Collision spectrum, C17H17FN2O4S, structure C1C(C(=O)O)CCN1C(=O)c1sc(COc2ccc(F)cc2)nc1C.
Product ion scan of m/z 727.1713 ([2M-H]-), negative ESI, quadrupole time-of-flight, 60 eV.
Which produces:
319.0921 11 C16H16FN2O2S-
208.0670 12
202.0335 8 C11H8NOS-
150.0361 76
111.0250 100 C6H4FO-
70.9959 7
CCS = 255.3
